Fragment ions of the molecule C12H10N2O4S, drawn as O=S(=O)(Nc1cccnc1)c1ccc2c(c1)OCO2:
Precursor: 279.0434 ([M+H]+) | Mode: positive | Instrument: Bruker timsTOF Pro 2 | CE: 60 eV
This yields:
67.042   100 | 94.053   78 |
93.045   38 | 66.034   2
